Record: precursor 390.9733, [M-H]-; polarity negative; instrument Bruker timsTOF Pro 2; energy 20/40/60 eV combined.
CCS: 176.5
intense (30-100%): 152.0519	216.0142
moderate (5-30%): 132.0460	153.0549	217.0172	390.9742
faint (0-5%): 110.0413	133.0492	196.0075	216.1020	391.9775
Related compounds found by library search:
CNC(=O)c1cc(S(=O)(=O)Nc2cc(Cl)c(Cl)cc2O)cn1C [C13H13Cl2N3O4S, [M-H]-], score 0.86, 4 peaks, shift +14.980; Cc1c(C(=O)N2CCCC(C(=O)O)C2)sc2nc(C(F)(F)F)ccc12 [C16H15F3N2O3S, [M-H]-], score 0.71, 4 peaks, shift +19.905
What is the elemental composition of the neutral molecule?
C14H11Cl2FN2O4S
Ion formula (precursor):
C14H10Cl2FN2O4S-
Which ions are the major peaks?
216.0142 C8H7FNO3S-, 152.0519 C8H7FNO-, 132.0460 C8H6NO-
Annotation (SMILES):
CC(=O)Nc1cc(S(=O)(=O)Nc2cc(Cl)c(Cl)cc2O)ccc1F
Chemical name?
N-{5-[(4,5-dichloro-2-hydroxyphenyl)sulfamoyl]-2-fluorophenyl}acetamide
